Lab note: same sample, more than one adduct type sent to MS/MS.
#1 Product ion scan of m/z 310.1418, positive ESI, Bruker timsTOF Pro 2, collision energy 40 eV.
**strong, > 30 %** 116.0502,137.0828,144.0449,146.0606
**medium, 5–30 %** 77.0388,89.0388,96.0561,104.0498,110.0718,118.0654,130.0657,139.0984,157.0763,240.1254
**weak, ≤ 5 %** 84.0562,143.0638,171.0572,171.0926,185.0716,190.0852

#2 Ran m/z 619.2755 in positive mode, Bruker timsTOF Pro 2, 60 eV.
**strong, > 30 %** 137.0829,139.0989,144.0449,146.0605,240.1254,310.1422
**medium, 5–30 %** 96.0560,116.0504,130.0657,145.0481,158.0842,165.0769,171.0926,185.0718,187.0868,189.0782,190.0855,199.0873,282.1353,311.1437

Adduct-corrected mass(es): 309.1345 from 310.1418 as [M+H]+, 309.1341 from 619.2755 as [2M+H]+.
- Provide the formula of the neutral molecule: C15H15N7O
- Main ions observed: from the [M+H]+ precursor, 139.0984 C6H11N4+; 137.0828 C6H9N4+; 110.0718 C5H8N3+; 96.0561 C4H6N3+; 77.0388 C6H5+
- SMILES: Cc1nnc2n1CCN(C(=O)c1cn(-c3ccccc3)nn1)C2
